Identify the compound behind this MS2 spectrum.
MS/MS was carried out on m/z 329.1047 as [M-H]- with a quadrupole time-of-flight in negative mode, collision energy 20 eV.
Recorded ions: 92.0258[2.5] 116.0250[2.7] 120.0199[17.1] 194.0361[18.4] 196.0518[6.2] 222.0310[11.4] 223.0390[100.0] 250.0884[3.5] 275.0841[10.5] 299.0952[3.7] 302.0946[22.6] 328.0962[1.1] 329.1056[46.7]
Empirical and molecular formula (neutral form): C19H14N4O2. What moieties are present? amide, nitrile, benzene ring. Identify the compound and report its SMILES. Cc1ccc(NC(=O)c2cccc(Oc3cnc(C#N)cn3)c2)cc1.
